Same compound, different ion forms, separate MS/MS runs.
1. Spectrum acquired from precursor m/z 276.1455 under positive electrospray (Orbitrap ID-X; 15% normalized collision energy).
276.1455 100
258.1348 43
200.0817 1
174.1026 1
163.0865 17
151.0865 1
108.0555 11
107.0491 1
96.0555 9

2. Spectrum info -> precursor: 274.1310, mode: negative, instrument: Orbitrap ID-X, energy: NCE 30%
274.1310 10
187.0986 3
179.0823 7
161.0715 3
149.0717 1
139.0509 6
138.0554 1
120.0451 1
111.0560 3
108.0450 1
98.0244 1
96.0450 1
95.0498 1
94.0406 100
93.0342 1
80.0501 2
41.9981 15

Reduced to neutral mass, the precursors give 275.1382 from 276.1455 as [M+H]+; 275.1383 from 274.1310 as [M-H]-.
Formula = C13H17N5O2
Fragments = from the [M+H]+ precursor, 258.1348 C13H16N5O+, 163.0865 C9H11N2O+, 108.0555 C5H6N3+, 96.0555 C4H6N3+
Smiles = n1ccnc(NCC2CC(c3nc(C)no3)CC2O)c1
